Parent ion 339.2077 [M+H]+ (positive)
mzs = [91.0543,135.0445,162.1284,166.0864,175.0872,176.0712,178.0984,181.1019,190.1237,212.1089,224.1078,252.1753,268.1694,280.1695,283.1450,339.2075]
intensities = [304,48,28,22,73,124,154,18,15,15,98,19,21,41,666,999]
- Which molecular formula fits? C21H26N2O2
- What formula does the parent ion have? C21H27N2O2+
- Hydrogen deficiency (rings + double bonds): 10
- Can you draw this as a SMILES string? CCC(C)N(Cc1ccccc1)C(=O)c1ccc(CNC(C)=O)cc1
- Instrument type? Bruker timsTOF Pro 2
- CE: 20 eV
- Collision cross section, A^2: 184.9
